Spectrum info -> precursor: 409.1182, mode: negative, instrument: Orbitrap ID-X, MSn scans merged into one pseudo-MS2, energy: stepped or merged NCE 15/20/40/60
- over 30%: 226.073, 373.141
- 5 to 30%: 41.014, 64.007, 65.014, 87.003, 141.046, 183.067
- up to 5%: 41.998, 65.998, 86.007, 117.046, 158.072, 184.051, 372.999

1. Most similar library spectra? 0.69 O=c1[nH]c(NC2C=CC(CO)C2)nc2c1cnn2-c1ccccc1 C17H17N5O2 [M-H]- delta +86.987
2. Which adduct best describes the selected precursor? [M+Cl]-
3. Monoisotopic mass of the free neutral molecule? 374.1491
4. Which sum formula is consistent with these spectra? C20H18N6O2
5. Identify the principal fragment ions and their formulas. 373.141 C20H17N6O2-, 226.073 C11H8N5O-, 183.067 C10H7N4-, 65.998 C3NO-, 65.014 C3HN2-
6. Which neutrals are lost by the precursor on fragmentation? ClH (hydrogen chloride) to 373.141
7. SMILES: NC(=O)CC(Nc1nc2c(cnn2-c2ccccc2)c(=O)[nH]1)c1ccccc1
